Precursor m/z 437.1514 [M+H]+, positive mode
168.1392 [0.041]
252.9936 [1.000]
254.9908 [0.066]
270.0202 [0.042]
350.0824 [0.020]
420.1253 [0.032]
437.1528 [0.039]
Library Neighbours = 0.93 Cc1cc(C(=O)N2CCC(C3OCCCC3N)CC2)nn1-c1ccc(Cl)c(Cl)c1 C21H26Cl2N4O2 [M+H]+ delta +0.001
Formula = C21H26Cl2N4O2
Smiles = Cc1cc(C(=O)N2CCC(C3OCCCC3N)CC2)nn1-c1ccc(Cl)cc1Cl
Instrument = Bruker timsTOF Pro 2
Collision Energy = 40 eV
Ccs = 209.0
